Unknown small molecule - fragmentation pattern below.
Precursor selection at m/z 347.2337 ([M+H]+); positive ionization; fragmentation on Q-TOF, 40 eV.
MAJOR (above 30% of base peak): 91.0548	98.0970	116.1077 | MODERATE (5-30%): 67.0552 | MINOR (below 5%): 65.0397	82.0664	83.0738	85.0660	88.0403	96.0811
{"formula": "C20H30N2O3", "smiles": "CN(CC1CC(O)C1)C(=O)NC1CC(OCc2ccccc2)C1(C)C"}
